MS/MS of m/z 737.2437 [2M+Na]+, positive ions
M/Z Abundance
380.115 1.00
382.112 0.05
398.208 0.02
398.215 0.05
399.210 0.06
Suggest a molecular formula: C17H19N5O2S. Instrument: Bruker timsTOF Pro 2. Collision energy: 20 eV. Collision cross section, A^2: 258.8.
